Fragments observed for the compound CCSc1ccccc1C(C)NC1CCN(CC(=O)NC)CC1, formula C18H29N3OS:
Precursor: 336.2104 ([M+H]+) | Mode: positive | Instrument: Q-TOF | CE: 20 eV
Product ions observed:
155.119 117
165.074 999
167.070 58
172.145 454
336.211 345
